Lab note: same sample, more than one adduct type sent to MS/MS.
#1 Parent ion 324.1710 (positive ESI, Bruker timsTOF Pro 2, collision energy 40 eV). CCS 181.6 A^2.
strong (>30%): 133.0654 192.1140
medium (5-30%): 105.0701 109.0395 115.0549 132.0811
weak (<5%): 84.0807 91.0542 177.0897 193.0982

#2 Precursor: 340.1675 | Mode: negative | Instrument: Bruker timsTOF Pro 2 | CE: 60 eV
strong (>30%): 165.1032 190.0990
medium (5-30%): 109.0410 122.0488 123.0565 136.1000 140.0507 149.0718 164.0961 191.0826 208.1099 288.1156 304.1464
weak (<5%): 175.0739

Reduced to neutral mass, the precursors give 341.1743 from 324.1710 as [M+H-H2O]+; 341.1748 from 340.1675 as [M-H]-.
1. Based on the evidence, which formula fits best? C19H23N3O3
2. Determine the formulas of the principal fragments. from the [M+H-H2O]+ precursor, 192.1140 C10H14N3O+, 133.0654 C9H9O+, 115.0549 C9H7+, 109.0395 C5H5N2O+, 105.0701 C8H9+
3. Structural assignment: CC(C)(C)c1nc(C)c(C(=O)NC2c3ccccc3CC2O)c(=O)[nH]1
